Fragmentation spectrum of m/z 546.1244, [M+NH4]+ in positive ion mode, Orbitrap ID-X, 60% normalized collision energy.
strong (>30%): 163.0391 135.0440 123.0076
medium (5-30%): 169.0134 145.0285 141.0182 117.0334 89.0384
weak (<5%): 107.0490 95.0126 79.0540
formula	C25H20O13
smiles	O=C(C=Cc1ccc(O)c(O)c1)OC1C=C(C(=O)O)OC(C(=O)O)C1OC(=O)C=Cc1ccc(O)c(O)c1
name	(2S,3R,4R)-3,4-bis[[(E)-3-(3,4-dihydroxyphenyl)prop-2-enoyl]oxy]-3,4-dihydro-2H-pyran-2,6-dicarboxylic acid
